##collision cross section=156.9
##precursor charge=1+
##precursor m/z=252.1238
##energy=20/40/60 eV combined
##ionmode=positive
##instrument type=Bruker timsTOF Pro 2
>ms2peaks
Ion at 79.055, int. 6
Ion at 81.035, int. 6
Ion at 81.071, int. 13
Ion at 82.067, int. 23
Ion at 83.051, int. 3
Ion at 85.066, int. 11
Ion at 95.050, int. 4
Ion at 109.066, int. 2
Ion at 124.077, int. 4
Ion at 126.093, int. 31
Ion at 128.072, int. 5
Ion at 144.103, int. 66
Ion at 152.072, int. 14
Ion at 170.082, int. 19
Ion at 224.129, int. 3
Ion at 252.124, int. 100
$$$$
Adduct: [M+H]+
Formula: C13H17NO4
Smiles: O=C(O)CC1CCN(C(=O)Cc2ccoc2)CC1
